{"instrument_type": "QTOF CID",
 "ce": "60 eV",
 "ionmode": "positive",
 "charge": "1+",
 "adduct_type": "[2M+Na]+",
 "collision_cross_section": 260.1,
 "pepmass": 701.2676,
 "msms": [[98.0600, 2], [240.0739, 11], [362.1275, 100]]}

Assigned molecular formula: C19H18FN3O2
Enter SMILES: CCN(C(=O)c1n[nH]c2ccccc2c1=O)C(C)c1ccc(F)cc1
